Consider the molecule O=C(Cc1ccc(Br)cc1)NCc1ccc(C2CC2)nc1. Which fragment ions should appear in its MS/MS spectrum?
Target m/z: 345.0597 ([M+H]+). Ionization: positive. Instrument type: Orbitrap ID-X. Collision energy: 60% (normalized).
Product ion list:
105.070 8
117.057 23 C8H7N+
131.073 25 C9H9N+
132.081 100 C9H10N+
133.088 43 C9H11N+
147.091 15 C9H11N2+
149.107 19 C9H13N2+
168.965 39 C7H6Br+
